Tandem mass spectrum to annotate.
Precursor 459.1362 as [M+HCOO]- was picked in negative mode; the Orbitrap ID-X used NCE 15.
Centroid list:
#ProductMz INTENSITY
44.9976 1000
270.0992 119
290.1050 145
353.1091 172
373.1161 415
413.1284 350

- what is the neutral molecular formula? C17H20F6N2O3
- Annotated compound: flecainide
- In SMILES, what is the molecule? O=C(NCC1CCCCN1)c1cc(OCC(F)(F)F)ccc1OCC(F)(F)F
